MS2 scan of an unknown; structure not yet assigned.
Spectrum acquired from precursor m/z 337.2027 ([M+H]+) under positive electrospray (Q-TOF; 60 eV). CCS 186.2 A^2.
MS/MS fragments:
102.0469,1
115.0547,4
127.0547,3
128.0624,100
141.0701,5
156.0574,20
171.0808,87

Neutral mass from [M+H]+: 337.2027 - 1.0073 = 336.1954 Da.
The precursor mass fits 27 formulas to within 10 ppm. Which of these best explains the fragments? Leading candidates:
C20H24N4O +1.2 ppm, 100%
C17H25FN4O2 -2.2 ppm, 100%
C18H29N2O2P -3.7 ppm, 100%
Candidate C20H24N4O preferred (+1.2 ppm, RDBE 11); candidates such as C17H25FN4O2 achieve the same coverage only with more heteroatom kinds.
Fragment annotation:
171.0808 C12H11O+, loss of C8H14N4
141.0701 C11H9+, loss of C9H16N4O
128.0624 C10H8+, loss of C10H17N4O
127.0547 C10H7+, loss of C10H18N4O
115.0547 C9H7+, loss of C11H18N4O
Observed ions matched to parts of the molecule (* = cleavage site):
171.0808 *Cc1ccc2cc(OC)ccc2c1
141.0701 *Cc1ccc2cc(*)ccc2c1
128.0624 *c1ccc2cc(*)ccc2c1
127.0547 *c1ccc2cc(*)ccc2c1
Everything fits COc1ccc2cc(CN3CCC(c4nncn4C)CC3)ccc2c1, a C20H24N4O molecule.
